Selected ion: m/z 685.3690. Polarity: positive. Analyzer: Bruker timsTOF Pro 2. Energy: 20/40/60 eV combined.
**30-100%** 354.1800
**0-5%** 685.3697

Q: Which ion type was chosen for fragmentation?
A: [2M+Na]+
Q: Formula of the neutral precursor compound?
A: C18H25N3O3
Q: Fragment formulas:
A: 354.1800 C18H25N3NaO3+
